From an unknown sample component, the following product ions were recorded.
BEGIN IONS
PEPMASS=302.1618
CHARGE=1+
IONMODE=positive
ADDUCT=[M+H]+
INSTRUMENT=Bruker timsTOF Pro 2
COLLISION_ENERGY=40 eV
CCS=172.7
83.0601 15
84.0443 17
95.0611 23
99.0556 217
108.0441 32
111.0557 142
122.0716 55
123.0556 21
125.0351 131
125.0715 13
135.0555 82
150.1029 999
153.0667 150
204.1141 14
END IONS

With [M+H]+ as the ion type, we get M = 302.1618 - 1.0073 = 301.1545.
formula_candidates=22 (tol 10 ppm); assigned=C15H19N5O2; error=+2.2 ppm; rdbe=9
Product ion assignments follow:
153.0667 C7H9N2O2+, loss of C8H11N3
150.1029 C8H12N3+, loss of C7H8N2O2
135.0555 C7H7N2O+, loss of C8H13N3O
125.0351 C5H5N2O2+, loss of C10H15N3
122.0716 C6H8N3+, loss of C9H12N2O2
111.0557 C5H7N2O+, loss of C10H13N3O
99.0556 C4H7N2O+, loss of C11H13N3O
ID: C(=O)(CCn1nc(C2CC2)nc1C1CC1)Nc1cc(C)on1  FORMULA: C15H19N5O2
